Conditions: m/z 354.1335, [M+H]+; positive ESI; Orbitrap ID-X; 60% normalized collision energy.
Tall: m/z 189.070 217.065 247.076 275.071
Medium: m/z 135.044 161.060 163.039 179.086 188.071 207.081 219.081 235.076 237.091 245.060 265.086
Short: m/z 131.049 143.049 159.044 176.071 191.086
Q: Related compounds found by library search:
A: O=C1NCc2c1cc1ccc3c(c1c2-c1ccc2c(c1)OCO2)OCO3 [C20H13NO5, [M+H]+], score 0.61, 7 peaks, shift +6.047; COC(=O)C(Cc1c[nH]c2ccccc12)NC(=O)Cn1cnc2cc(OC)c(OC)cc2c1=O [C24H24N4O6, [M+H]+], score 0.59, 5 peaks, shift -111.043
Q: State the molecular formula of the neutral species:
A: C20H19NO5
Q: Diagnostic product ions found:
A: 135.044 = methylenedioxybenzyl or methoxybenzoyl
Q: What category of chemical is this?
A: Alkaloids and derivatives > Benzophenanthridine alkaloids > Hexahydrobenzophenanthridine alkaloids
Q: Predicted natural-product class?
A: Alkaloids > Tyrosine alkaloids
Q: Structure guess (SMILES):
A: CN1Cc2c(ccc3c2OCO3)C2C(O)Cc3cc4c(cc3C21)OCO4
Q: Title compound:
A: Chelidonine
